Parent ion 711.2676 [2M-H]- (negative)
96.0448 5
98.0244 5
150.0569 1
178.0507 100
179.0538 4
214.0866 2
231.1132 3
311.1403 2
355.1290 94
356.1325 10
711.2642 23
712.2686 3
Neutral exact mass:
356.1372
Q: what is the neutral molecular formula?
C19H20N2O5
Major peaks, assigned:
355.1290 C19H19N2O5-, 178.0507 C9H8NO3-, 98.0244 C4H4NO2-, 96.0448 C5H6NO-
What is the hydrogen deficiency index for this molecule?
11
Best-matching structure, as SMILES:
CCc1ccccc1N1CC(C(=O)NCc2ccc(C(=O)O)o2)CC1=O
Instrument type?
Bruker timsTOF Pro 2
CE:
stepped 20/40/60 eV
Collision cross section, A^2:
262.6
